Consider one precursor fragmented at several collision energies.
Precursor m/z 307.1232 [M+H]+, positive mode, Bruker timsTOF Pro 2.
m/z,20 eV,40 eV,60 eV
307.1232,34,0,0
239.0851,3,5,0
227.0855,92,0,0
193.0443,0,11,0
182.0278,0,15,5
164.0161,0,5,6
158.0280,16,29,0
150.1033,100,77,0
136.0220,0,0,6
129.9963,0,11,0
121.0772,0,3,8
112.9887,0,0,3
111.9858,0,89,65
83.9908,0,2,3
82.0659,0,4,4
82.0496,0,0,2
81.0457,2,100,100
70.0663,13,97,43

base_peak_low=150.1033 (C8H12N3+); base_peak_high=81.0457 (C4H5N2+)
- Predicted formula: C14H18N4O2S
- SMILES: CCOC(=O)c1csc(C2CCCN2Cc2ncc[nH]2)n1
